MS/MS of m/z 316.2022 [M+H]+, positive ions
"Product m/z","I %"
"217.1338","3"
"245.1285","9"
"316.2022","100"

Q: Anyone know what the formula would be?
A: C18H25N3O2
Q: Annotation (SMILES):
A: CCc1ccnc(C(=O)N2CCC(C(=O)N3CCCC3)CC2)c1
Q: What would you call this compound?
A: 4-ethyl-2-[4-(pyrrolidine-1-carbonyl)piperidine-1-carbonyl]pyridine
Q: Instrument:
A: Orbitrap ID-X
Q: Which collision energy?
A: NCE 20
